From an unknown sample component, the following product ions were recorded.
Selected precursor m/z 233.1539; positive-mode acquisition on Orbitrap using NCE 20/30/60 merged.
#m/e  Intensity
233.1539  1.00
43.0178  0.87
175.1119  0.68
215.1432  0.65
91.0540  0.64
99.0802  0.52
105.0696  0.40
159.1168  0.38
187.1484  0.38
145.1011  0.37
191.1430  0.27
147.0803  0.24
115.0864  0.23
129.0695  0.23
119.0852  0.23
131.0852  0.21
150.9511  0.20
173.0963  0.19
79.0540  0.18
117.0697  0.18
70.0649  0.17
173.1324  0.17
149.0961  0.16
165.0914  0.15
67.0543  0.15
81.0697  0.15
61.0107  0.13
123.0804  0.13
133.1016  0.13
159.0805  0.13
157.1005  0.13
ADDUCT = [M+H-H2O]+
FORMULA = C15H22O3
RDBE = 5
NP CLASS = Terpenoids; Sesquiterpenoids; Guaiane sesquiterpenoids
GROUPS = ketone; alcohol
NAME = Aerugidiol
SMILES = CC1=CC(=O)C(=C(C)C)CC2C(C)(O)CCC12O
